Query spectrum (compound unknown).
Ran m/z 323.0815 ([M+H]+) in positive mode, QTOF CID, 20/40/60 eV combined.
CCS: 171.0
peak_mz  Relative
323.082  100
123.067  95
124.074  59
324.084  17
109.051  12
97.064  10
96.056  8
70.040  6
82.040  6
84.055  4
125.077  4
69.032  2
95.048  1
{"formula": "C13H14N4O4S", "smiles": "COC(=O)c1ccc(S(=O)(=O)N2CCCn3ncnc32)cc1"}
